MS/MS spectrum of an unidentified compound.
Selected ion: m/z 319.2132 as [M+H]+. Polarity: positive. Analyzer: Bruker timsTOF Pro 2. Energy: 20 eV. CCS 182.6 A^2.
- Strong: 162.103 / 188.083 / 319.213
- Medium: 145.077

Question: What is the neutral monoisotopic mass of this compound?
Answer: 318.2056
Question: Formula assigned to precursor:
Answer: C17H27N4O2+
Question: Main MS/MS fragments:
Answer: 188.083 C10H10N3O+, 162.103 C9H12N3+, 145.077 C9H9N2+
Question: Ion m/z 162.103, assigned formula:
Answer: C9H12N3+
Question: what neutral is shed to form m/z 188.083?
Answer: C7H17NO
Question: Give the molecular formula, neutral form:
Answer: C17H26N4O2
Question: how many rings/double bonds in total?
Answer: 7
Question: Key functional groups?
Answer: methoxy; urea; pyridine; imidazole
Question: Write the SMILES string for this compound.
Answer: COC(CNC(=O)NCc1cn2c(C)cccc2n1)C(C)(C)C
